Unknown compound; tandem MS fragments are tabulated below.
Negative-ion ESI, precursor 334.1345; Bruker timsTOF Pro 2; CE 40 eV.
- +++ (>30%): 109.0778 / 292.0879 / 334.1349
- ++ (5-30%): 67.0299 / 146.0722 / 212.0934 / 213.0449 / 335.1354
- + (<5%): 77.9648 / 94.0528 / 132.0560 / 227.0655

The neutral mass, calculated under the [M-H]- assumption, is 334.1345 + 1.0073 = 335.1418 Da.
Accurate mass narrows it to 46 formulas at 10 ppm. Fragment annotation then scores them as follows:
C13H15F2N9 -0.2 ppm, 95%
C15H21N5O2S +0.5 ppm, 97%
C13H23FN3O4P +2.3 ppm, 95%
C12H19F2N5O4 +3.8 ppm, 95%
C13H26N3O3PS -4.4 ppm, 96%
Equal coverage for C15H21N5O2S and C13H26N3O3PS in the MS/MS; the formula we report is C15H21N5O2S (+0.5 ppm, RDBE 8).
Peak-by-peak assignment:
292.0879 C12H14N5O2S-, loss of propene (C3H6)
146.0722 C8H8N3-, loss of C7H12N2O2S
109.0778 C6H9N2-, loss of C9H11N3O2S
77.9648 NO2S-, loss of C15H20N4
67.0299 C3H3N2-, loss of C12H17N3O2S
With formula C15H21N5O2S, the structure that explains the spectrum is C1CCc2c(C)nc(NS(=O)(=O)c3cn(C(C)C)cn3)nc2C1.
